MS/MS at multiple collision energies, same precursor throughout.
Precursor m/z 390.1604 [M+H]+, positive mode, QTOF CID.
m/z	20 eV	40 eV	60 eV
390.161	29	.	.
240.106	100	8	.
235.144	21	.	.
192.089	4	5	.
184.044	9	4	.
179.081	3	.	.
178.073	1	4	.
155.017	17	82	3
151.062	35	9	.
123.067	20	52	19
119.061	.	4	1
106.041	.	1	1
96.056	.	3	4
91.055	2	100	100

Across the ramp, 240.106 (C12H18NO2S+) is the base peak at the low end and 91.055 (C7H7+) at the high end.
Question: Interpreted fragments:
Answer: 240.106 C12H18NO2S+, 155.017 C7H7O2S+, 151.062 C6H7N4O+, 123.067 C5H7N4+, 91.055 C7H7+
Question: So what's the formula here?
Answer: C18H23N5O3S
Question: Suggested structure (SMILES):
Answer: o1nc(-c2ccn(C)n2)nc1C(CC(C)C)NS(=O)(=O)c1ccc(C)cc1
